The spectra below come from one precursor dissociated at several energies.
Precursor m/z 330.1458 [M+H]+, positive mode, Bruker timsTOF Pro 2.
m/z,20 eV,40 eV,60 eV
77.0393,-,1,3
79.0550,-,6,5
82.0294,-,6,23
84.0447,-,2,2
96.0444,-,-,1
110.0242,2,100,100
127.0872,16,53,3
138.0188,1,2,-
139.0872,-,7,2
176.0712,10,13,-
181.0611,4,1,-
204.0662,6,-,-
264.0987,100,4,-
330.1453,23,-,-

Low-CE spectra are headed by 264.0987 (C12H14N3O4+); high-CE spectra are headed by 110.0242 (C5H4NO2+).
Q: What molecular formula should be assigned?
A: C17H19N3O4
Q: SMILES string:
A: Cc1cc(CN(C)C(=O)CN2C(=O)C3C4C=CC(C4)C3C2=O)no1
